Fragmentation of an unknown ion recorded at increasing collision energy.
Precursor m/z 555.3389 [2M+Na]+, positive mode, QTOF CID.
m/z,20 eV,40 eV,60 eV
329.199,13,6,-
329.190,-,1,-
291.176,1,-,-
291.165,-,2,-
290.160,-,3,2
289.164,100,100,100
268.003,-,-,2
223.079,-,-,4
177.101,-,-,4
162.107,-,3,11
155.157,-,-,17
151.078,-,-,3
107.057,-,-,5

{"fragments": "289.164 C13H22N4NaO2+", "formula": "C13H22N4O2", "smiles": "Cc1nnc(CN2CCCNC(=O)C2CC(C)C)o1"}
